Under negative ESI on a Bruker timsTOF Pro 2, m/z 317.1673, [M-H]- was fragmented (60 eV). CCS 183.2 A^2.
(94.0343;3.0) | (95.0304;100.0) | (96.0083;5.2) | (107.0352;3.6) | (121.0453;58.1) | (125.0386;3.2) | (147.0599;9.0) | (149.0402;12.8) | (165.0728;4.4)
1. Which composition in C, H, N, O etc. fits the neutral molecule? C18H23FN2O2
2. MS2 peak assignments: 165.0728 C10H10FO-; 121.0453 C8H6F-; 95.0304 C6H4F-
3. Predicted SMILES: CCC(CC)c1cc(CNC(=O)CCc2ccc(F)cc2)on1
